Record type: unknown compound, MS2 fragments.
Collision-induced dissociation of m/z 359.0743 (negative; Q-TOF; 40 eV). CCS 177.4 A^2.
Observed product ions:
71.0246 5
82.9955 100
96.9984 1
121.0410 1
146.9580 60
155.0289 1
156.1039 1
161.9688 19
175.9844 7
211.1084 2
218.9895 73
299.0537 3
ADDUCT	[M-H]-
FORMULA	C14H20N2O5S2
SMILES	c1(S(=O)(=O)NCC(=O)NC2(CC(=O)O)CCCCC2)cccs1
